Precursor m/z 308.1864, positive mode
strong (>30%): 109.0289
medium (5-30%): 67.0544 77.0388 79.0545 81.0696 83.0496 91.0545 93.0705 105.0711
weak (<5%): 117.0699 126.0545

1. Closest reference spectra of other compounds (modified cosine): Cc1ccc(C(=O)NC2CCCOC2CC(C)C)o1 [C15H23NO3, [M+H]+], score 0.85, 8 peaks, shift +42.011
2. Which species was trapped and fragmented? [M+H]+
3. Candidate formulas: C14H26FNO5 (-1.2 ppm), C18H21N5 (-1.9 ppm), C17H25NO4 (+2.5 ppm), C15H30FNS2 (-4.1 ppm), C15H22FN5O (-5.6 ppm); 15 CHNOPSFCl formulas within 10 ppm
4. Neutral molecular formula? C17H25NO4
5. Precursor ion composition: C17H26NO4+
6. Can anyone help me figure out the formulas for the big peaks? 109.0289 C6H5O2+; 91.0545 C7H7+; 83.0496 C5H7O+; 79.0545 C6H7+; 77.0388 C6H5+
7. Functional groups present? amide; alcohol; furan
8. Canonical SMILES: Cc1ccc(C(=O)NC(C2CCOCC2)C2(CO)CCC2)o1
9. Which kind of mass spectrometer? Bruker timsTOF Pro 2
10. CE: 60 eV
11. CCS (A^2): 170.7
